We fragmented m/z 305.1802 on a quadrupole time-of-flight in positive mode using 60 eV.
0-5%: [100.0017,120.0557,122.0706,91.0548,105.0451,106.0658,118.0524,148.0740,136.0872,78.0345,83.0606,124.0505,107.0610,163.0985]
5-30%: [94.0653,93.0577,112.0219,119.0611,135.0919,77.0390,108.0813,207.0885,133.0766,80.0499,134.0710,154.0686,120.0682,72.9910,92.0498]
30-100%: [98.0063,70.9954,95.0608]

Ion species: [M+H]+. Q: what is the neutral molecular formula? C16H24N4S. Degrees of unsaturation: 7. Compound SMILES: Cn1cc(C2CCCN2Cc2csc(C(C)(C)C)n2)cn1.
